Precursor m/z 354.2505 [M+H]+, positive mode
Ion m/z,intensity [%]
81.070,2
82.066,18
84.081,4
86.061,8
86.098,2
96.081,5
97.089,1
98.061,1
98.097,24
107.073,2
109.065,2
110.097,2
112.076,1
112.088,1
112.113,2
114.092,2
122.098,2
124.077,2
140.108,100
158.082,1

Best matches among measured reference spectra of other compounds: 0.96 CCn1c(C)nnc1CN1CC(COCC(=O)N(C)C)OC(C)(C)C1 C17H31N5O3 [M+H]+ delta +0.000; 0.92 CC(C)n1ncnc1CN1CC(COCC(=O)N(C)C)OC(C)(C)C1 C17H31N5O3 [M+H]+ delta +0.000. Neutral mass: 353.2427. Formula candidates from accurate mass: C17H31N5O3 (+1.5 ppm), C14H35N5O3S (-8.0 ppm), C15H30F3N5O (+8.4 ppm), C22H31N3O (-9.9 ppm); 16 CHNOPSFCl formulas within 10 ppm. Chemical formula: C17H31N5O3. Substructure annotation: amide; tertiary amine; morpholine. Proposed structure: CCc1nnc(CN2CC(COCC(=O)N(C)C)OC(C)(C)C2)n1C. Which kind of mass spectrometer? Bruker timsTOF Pro 2. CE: 60 eV. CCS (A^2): 186.8.
